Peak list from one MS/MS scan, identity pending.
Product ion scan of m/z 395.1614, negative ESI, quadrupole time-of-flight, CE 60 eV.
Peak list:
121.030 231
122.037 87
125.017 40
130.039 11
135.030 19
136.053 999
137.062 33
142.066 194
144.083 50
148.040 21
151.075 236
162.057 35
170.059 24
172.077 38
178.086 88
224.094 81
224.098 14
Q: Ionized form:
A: [M-H]-
Q: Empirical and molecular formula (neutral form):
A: C22H24N2O5
Q: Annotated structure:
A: c1ccc(C)c2c(CC(=O)N(CC(=O)O)Cc3cc(OC)cc(OC)c3)c[nH]c12
